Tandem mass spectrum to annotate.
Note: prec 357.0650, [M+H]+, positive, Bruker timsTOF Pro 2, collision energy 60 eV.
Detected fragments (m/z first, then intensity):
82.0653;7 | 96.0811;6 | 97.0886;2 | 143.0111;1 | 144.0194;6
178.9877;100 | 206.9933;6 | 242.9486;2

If [M+H]+ is correct, the neutral compound is 357.0650 - 1.0073 = 356.0577 Da.
142 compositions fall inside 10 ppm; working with C13H16ClF3N2O2S (+1.2 ppm; RDBE 5).
Fragment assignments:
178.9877 C7H3ClF3+, loss of C6H14N2O2S
96.0811 C6H10N+, loss of C7H7ClF3NO2S
82.0653 C5H8N+, loss of C8H9ClF3NO2S
Possible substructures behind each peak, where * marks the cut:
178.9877 *c1ccc(C(F)(F)F)cc1Cl
96.0811 *CC1CCN(*)CC1
82.0653 *C1CCN(*)CC1
The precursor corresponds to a C13H16ClF3N2O2S species with structure NCC1CCN(S(=O)(=O)c2ccc(C(F)(F)F)cc2Cl)CC1.
